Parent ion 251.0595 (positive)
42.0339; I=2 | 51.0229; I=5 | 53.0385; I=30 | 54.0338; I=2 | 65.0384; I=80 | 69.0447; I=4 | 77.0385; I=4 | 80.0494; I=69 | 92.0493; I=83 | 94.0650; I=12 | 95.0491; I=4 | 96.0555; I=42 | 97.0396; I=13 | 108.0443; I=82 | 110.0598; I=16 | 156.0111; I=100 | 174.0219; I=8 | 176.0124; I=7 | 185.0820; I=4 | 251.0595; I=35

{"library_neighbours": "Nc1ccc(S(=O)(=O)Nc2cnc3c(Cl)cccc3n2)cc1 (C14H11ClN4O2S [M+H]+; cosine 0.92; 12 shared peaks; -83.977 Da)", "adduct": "[M+H]+", "neutral_mass": "250.0524", "formula": "C10H10N4O2S", "fragments": "156.0111 C6H6NO2S+; 96.0555 C4H6N3+; 94.0650 C6H8N+; 92.0493 C6H6N+; 77.0385 C6H5+", "diagnostic_ions": "77.0385 = phenyl", "class": "Benzenesulfonamides", "smiles": "Nc1ccc(S(=O)(=O)Nc2ncccn2)cc1", "name": "sulfadiazine", "instrument": "Orbitrap ID-X, MSn scans merged into one pseudo-MS2", "collision_energy": "merged NCE 20/30/40/60"}
